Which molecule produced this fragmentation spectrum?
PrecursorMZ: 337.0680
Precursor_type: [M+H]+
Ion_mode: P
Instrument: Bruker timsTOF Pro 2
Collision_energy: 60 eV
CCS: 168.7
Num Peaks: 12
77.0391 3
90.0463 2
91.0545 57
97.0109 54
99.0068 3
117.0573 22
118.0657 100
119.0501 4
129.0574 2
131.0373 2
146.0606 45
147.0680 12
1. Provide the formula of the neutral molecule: C15H16N2O3S2
2. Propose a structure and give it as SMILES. CN(Cc1ccsc1)S(=O)(=O)c1ccc2c(c1)C(=O)NCC2
3. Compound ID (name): N-methyl-1-oxo-N-[(thiophen-3-yl)methyl]-1,2,3,4-tetrahydroisoquinoline-7-sulfonamide
